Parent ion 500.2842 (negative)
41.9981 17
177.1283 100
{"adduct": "[M-H]-", "neutral_mass": "501.2913", "formula": "C29H43NO4S", "diagnostic_ions": "41.9981 = cyanate", "smiles": "CC(C)c1cc(C(C)C)c(CC(=O)NS(=O)(=O)Oc2c(C(C)C)cccc2C(C)C)c(C(C)C)c1", "name": "Avasimibe", "instrument": "Orbitrap ID-X", "collision_energy": "NCE 60%"}
